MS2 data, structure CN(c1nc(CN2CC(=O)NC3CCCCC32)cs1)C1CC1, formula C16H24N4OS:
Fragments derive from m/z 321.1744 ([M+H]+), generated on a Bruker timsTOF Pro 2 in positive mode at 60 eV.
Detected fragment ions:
peak 70.066 29
peak 70.995 49
peak 93.058 30
peak 95.061 29
peak 126.038 32
peak 133.077 100
peak 151.033 89
peak 152.041 49
